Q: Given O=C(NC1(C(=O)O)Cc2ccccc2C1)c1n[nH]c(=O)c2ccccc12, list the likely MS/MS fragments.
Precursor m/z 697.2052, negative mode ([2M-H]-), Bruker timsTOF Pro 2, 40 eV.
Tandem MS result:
Product m/z;I;annotation
130.0664;30.4;C9H8N-
147.0563;5.4;C8H7N2O-
173.0356;48.4;C9H5N2O2-
348.0994;100.0;C19H14N3O4-
CCS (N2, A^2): 261.9
